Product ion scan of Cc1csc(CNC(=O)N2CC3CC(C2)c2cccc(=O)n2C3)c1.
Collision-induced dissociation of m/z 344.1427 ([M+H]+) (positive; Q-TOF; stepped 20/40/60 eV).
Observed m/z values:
strong (>30%): 111.027 [C6H7S+]
medium (5-30%): 217.098 [C12H13N2O2+] 246.124 [C13H16N3O2+] 344.144 [C18H22N3O2S+]
weak (<5%): 77.040 [C6H5+] 78.047 [C6H6+] 160.076 [C10H10NO+]
Ion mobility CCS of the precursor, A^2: 168.1
